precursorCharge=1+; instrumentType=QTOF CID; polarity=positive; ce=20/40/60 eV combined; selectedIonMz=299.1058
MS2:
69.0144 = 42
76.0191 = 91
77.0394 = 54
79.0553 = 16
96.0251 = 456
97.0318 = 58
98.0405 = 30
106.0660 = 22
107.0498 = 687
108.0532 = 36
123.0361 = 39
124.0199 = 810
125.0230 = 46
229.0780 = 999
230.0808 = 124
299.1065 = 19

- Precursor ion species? [M+H]+
- Proposed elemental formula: C14H11FN6O
- Elucidated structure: O=C(Nc1ccc(Cc2nnn[nH]2)cc1)c1ccncc1F
